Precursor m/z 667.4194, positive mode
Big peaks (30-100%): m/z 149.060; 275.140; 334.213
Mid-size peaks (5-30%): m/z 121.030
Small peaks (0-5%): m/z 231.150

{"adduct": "[2M+H]+", "formula": "C18H27N3O3", "fragments": "334.213 C18H28N3O3+, 275.140 C15H19N2O3+, 149.060 C9H9O2+", "smiles": "CCOc1ccc(C(=O)N2CCC(NC(=O)N(C)CC)CC2)cc1", "instrument": "Bruker timsTOF Pro 2", "collision_energy": "20/40/60 eV combined", "ccs": "268.5"}
